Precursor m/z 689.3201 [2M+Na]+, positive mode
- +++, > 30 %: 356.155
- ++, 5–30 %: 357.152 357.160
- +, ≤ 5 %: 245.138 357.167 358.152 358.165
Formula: C15H22F3N3O2
Instrument: Bruker timsTOF Pro 2
Collision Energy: 40 eV
